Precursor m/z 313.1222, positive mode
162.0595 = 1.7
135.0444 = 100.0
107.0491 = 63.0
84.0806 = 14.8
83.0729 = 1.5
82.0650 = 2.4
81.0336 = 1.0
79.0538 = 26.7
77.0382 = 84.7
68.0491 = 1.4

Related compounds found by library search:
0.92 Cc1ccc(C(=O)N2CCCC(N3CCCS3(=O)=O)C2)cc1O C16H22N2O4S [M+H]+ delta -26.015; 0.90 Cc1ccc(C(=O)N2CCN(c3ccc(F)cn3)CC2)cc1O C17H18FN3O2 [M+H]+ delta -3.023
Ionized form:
[M+H]+
Formula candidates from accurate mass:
C14H20N2O4S (+1.7 ppm), C11H18F6O3 (-3.5 ppm), C19H17FO3 (-4.0 ppm); 51 CHNOPSFCl formulas within 10 ppm
What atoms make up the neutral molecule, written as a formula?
C14H20N2O4S
Which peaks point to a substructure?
77.0382 = phenyl
What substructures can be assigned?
amide, phenol, sulfonamide, benzene ring, pyrrolidine
Can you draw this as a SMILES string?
CS(=O)(=O)N1CCC(CNC(=O)c2ccc(C)cc2O)C1
MS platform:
Bruker timsTOF Pro 2
Which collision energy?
60 eV
CCS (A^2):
168.2
